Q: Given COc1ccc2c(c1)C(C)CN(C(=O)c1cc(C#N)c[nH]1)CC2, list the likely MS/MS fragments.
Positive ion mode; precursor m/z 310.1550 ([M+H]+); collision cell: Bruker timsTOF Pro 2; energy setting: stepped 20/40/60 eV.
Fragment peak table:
strong (>30%): 192.139 [C12H18NO+]
medium (5-30%): 105.071 [C8H9+] 119.025 [C6H3N2O+] 135.082 [C9H11O+] 160.090 [C9H10N3+] 163.113 [C11H15O+] 175.113 [C12H15O+] 310.155 [C18H20N3O2+]
weak (<5%): 91.055 [C7H7+] 103.055 [C8H7+] 117.071 [C9H9+] 121.065 [C8H9O+] 145.066 [C10H9O+] 146.073 [C8H8N3+] 147.081 [C10H11O+]
